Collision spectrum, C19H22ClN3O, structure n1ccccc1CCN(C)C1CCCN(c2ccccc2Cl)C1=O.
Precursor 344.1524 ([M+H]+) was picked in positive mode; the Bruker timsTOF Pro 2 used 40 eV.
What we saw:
82.0655 (14, C5H8N+), 84.0812 (21, C5H10N+), 87.0921 (4), 97.0890 (6, C6H11N+), 106.0655 (3, C7H8N+), 126.0920 (13, C7H12NO+), 138.0112 (2, C7H5ClN+), 140.0265 (2, C7H7ClN+), 152.0267 (5, C8H7ClN+), 178.0426 (100, C10H9ClN+), 180.0583 (70, C10H11ClN+), 193.0660 (2), 208.0526 (5, C11H11ClNO+), 208.0766 (4), 221.0849 (38, C12H14ClN2+), 223.1002 (71, C12H16ClN2+), 251.0953 (68, C13H16ClN2O+)
Ion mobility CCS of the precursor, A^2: 177.2
